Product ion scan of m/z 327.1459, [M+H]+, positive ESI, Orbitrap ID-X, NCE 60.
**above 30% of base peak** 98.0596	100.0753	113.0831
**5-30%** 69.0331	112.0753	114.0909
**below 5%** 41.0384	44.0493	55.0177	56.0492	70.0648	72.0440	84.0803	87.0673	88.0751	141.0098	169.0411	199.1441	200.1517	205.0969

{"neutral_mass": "326.1397", "precursor_ion": "C16H24ClN2O3+", "diagnostic_ions": "100.0753 = methylene-morpholinium", "formula": "C16H23ClN2O3", "rdbe": "6", "groups": "amide, tertiary amine, benzene ring, morpholine, aryl chloride", "smiles": "CC(C)(Oc1ccc(Cl)cc1)C(=O)NCCN1CCOCC1", "name": "2-(4-chlorophenoxy)-2-methyl-N-(2-morpholin-4-ylethyl)propanamide"}
